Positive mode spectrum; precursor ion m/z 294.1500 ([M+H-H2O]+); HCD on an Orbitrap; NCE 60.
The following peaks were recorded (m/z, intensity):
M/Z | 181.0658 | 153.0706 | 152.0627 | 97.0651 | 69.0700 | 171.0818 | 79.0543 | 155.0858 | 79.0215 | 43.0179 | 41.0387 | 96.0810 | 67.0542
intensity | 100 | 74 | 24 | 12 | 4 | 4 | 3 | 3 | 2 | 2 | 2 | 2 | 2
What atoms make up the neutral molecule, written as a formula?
C19H21NO3
Structure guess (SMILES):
O=C(NCC1(O)CCOCC1)c1ccc(-c2ccccc2)cc1
